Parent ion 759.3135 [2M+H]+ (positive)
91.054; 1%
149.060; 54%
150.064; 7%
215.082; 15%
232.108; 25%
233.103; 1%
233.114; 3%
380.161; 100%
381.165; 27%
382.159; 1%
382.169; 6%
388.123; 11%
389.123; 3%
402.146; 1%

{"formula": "C21H21N3O4", "precursor_ion": "C42H43N6O8+", "smiles": "CC(NC(=O)CCCc1nc2ccccc2c(=O)[nH]1)c1ccc2c(c1)OCO2", "name": "N-[1-(1,3-dioxaindan-5-yl)ethyl]-4-(4-oxo-3,4-dihydroquinazolin-2-yl)butanamide", "instrument": "Bruker timsTOF Pro 2", "collision_energy": "20/40/60 eV combined", "ccs": "253.9"}
